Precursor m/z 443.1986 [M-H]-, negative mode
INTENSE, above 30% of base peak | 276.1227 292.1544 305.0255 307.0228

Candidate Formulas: C24H29FN2O5 (-0.4 ppm), C17H29FN8O3S (-1.9 ppm), C25H30F2N2OS (+2.7 ppm); 77 CHNOPSFCl formulas within 5 ppm
Formula: C24H29FN2O5
Rdbe: 11
Groups: amide; methoxy; benzene ring; piperidine; aryl fluoride
Smiles: c1cc(F)ccc1CNC(=O)C1(C)CCCN(C(=O)c2cc(OC)c(OC)c(OC)c2)C1
Instrument: Orbitrap ID-X
Collision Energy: 45% (normalized)
